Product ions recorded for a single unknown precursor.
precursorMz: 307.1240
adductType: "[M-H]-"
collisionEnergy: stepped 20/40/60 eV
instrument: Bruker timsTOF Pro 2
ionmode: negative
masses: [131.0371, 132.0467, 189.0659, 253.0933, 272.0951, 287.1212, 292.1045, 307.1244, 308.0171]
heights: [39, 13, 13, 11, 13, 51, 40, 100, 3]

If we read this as [M-H]-, the neutral should be 307.1240 + 1.0073 = 308.1313 Da.
For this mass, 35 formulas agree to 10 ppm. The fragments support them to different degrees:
C14H20N4O2S +1.9 ppm, 35%
C9H21ClN8S +4.7 ppm, 35%
C16H18F2N2O2 -7.7 ppm, 35%
C7H20F3N6O2P -8.0 ppm, 35%
Fragments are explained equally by C16H18F2N2O2 and C14H20N4O2S; identified formula C16H18F2N2O2 (-7.7 ppm, RDBE 8).
Fragment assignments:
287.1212 C16H16FN2O2-, loss of hydrogen fluoride (FH)
272.0951 C15H13FN2O2-, loss of CH4F
189.0659 C10H9N2O2-, loss of C6H8F2
131.0371 C8H5NO-, loss of C8H12F2NO
Here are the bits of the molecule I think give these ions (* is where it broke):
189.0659 *NC(=O)c1cc2cc(OC)ccc2[nH]1
131.0371 *Oc1ccc2[nH]c(*)cc2c1
Here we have N-[(2,2-difluorocyclopentyl)methyl]-5-methoxy-1H-indole-2-carboxamide, C16H18F2N2O2, whose SMILES is COc1ccc2[nH]c(C(=O)NCC3CCCC3(F)F)cc2c1.
